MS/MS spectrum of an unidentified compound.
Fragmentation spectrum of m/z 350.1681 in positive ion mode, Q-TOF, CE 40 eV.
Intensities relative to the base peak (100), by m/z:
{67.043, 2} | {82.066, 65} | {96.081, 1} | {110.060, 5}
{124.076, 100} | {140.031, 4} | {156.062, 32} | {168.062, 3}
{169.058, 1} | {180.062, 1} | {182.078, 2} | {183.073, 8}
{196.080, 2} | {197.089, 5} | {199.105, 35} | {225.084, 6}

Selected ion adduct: [M+H]+. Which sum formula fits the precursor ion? C18H22F2N3O2+. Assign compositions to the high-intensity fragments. 199.105 C10H13F2N2+; 124.076 C7H10NO+; 82.066 C5H8N+. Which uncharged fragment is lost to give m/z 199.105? C8H9NO2. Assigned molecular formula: C18H21F2N3O2. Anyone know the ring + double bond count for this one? 9. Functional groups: amide; aniline nitrogen; benzene ring; piperazine; aryl fluoride. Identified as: 1-[4-(2,5-difluorophenyl)piperazin-1-yl]-2-(3,5-dimethyl-1,2-oxazol-4-yl)propan-1-one. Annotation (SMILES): Cc1noc(C)c1C(C)C(=O)N1CCN(c2cc(F)ccc2F)CC1.
